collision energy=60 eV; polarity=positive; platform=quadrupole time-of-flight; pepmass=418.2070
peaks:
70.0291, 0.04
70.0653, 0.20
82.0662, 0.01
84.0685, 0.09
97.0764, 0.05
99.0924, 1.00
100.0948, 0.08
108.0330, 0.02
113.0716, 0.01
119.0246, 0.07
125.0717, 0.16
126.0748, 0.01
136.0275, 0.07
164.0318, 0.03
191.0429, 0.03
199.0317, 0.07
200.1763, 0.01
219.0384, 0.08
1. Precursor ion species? [M+H]+
2. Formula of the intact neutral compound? C18H26F3N5O3
3. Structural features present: amide, tertiary amine, urea, pyridine, piperazine, trifluoromethyl
4. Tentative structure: C(C)(CC)NC(=O)CN1CCN(C(=O)Nc2ccc(OCC(F)(F)F)nc2)CC1
